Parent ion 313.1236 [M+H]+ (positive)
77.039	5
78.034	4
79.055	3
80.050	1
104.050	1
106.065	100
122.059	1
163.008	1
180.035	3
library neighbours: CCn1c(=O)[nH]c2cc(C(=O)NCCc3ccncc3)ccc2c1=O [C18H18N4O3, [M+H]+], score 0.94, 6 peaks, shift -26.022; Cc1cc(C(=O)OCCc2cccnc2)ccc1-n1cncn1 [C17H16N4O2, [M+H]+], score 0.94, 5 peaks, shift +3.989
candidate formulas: C9H15F3N6O3 (+1.8 ppm), C15H16N6S (+1.9 ppm), C17H14F2N4 (-7.5 ppm); 49 CHNOPSFCl formulas within 10 ppm
formula: C15H16N6S
fragments: 180.035 C6H6N5S+, 106.065 C7H8N+, 78.034 C5H4N+, 77.039 C6H5+
smiles: CCn1c(SCCc2ccncc2)nnc1-c1cnccn1
instrument: Bruker timsTOF Pro 2
collision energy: 60 eV
ccs: 175.8
